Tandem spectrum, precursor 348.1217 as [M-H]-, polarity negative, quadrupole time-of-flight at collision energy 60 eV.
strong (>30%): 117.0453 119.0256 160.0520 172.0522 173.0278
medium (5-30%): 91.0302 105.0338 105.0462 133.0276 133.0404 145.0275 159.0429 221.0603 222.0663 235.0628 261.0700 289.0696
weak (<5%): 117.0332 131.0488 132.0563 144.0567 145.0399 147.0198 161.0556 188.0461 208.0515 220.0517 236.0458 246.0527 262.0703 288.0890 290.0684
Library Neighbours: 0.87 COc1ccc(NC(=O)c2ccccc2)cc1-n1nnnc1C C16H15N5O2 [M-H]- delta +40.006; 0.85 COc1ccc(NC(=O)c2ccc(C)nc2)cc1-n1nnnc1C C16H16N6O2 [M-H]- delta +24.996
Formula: C17H15N7O2
Fragments: 172.0522 C9H6N3O-; 160.0520 C8H6N3O-; 144.0567 C8H6N3-; 117.0453 C7H5N2-; 105.0338 C7H5O-
Smiles: COc1ccc(NC(=O)c2ccc3nccn3c2)cc1-n1nnnc1C
